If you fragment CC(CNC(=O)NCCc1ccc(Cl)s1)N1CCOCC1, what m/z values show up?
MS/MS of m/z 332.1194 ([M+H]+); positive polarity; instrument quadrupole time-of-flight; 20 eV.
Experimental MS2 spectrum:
332.1196:100% = C14H23ClN3O2S+
245.0511:71% = C10H14ClN2OS+
171.1132:37% = C8H15N2O2+
145.1338:31% = C7H17N2O+
128.1073:9% = C7H14NO+
